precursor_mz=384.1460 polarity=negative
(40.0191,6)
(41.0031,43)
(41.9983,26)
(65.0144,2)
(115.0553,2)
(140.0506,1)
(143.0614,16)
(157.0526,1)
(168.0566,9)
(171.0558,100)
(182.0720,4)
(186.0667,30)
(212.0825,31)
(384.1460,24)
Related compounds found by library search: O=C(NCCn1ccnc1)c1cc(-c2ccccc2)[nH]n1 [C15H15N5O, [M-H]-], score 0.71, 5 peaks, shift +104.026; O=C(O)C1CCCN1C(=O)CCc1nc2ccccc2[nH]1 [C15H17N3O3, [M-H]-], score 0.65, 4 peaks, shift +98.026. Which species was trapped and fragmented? [M-H]-. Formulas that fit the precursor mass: C13H25ClFN5O5 (+1.2 ppm), C22H19N5O2 (-1.6 ppm), C13H21FN9O2P (-1.8 ppm), C12H28N5O5PS (-4.2 ppm); 44 CHNOPSFCl formulas within 5 ppm. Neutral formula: C22H19N5O2. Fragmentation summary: 212.0825 C12H10N3O-; 171.0558 C10H7N2O-; 41.0031 C2HO-. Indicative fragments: 41.9983 = cyanate. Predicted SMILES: O=C(NCCn1nc(-c2ccccc2)ccc1=O)c1cc(-c2ccccc2)n[nH]1. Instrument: Orbitrap ID-X, MSn scans merged into one pseudo-MS2. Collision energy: stepped or merged NCE 20/30/40/60.
